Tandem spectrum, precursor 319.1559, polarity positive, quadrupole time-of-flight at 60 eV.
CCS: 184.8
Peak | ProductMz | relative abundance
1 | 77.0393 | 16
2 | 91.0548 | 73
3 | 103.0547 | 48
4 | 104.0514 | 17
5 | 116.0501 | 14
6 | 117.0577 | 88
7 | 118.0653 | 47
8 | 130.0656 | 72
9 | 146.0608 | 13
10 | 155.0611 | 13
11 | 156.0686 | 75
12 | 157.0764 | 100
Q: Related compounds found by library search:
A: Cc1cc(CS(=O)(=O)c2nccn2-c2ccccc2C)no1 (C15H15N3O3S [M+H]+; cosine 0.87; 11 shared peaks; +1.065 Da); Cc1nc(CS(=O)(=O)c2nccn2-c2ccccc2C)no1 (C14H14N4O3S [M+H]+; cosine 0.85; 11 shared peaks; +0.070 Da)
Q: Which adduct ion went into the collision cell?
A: [M+H]+
Q: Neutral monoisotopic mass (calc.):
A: 318.1481
Q: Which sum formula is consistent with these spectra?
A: C19H18N4O
Q: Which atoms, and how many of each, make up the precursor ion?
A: C19H19N4O+
Q: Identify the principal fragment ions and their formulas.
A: 157.0764 C10H9N2+, 156.0686 C10H8N2+, 130.0656 C9H8N+, 117.0577 C8H7N+, 91.0548 C7H7+
Q: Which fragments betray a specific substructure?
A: 77.0393 = phenyl
Q: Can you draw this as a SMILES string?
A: O=C(NCc1nccn1-c1ccccc1)C1CC1c1cccnc1
